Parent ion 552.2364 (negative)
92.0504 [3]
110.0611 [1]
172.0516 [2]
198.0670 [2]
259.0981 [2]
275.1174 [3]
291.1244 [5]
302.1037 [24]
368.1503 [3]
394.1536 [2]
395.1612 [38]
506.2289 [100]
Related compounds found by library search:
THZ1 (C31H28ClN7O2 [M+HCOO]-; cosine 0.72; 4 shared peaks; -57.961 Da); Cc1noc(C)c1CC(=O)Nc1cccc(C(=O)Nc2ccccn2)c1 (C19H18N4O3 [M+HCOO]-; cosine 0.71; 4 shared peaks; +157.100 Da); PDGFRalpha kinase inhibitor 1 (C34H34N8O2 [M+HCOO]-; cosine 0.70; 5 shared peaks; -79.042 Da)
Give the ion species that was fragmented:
[M+HCOO]-
If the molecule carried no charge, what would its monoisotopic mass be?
507.2383
Formula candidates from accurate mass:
C29H29N7O2 (-0.1 ppm), C23H34ClF4N5O (-1.2 ppm), C18H31F6N7O3 (-2.1 ppm), C24H39ClFNO7 (-3.4 ppm), C24H37F3NO5P (+4.0 ppm); 116 CHNOPSFCl formulas within 5 ppm
What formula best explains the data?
C29H29N7O2
Peak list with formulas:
506.2289 C29H28N7O2-, 395.1612 C23H19N6O-, 302.1037 C17H12N5O-, 92.0504 C6H6N-
Neutral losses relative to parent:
CH2O2 (formic acid from the adduct) to 506.2289
Which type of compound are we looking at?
Anilides
Title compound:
JNK-IN-8
SMILES:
Cc1cc(NC(=O)c2cccc(NC(=O)C=CCN(C)C)c2)ccc1Nc1nccc(-c2cccnc2)n1
MS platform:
Orbitrap ID-X
Collision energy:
stepped or merged NCE 15/20/60
